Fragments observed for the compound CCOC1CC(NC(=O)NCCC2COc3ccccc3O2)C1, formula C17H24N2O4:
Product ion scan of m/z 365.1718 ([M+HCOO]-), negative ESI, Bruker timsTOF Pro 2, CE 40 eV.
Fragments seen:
108.0217:999[C6H4O2-] 109.0298:980[C6H5O2-] 161.0608:88[C10H9O2-] 171.1049:103 178.0869:784[C10H12NO2-]
Collision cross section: 196.2
